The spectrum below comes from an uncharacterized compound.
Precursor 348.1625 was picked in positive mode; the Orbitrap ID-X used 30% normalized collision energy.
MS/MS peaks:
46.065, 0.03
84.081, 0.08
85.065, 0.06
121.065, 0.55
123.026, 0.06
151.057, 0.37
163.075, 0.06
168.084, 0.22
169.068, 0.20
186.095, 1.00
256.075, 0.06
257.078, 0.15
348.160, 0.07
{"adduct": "[M+H]+", "neutral_mass": "347.1555", "precursor_ion": "C19H26NO3S+", "diagnostic_ions": "121.065 = methoxybenzyl", "formula": "C19H25NO3S", "groups": "amide; alcohol; methoxy; benzene ring; thiophene", "smiles": "COc1ccc(CCC(=O)NCCC(CCO)c2cccs2)cc1"}
